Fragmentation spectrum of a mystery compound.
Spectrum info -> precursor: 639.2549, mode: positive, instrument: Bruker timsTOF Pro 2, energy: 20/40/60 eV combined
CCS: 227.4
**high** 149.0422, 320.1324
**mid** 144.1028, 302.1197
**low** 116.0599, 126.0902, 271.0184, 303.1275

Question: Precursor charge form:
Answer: [2M+H]+
Question: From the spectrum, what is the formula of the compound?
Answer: C17H21NO3S
Question: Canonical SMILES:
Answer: c1ccc2c(c1)C(C(=O)N(CC(C)C(=O)O)C1CC1)SCC2
